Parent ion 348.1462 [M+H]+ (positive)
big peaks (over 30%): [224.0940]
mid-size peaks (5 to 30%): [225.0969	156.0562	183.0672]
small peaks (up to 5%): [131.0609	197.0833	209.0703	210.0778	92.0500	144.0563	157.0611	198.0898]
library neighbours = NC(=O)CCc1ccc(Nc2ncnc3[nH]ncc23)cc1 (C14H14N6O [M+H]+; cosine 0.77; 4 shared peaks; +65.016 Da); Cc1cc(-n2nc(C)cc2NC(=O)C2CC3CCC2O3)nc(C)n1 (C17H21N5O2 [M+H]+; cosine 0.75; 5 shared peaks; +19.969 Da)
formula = C19H17N5O2
smiles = Cn1cnc2c(Nc3ccc(Oc4ccc(CO)cc4)cc3)ncnc21
name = (4-{4-[(9-methyl-9H-purin-6-yl)amino]phenoxy}phenyl)methanol
instrument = Bruker timsTOF Pro 2
collision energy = 60 eV
ccs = 193.2
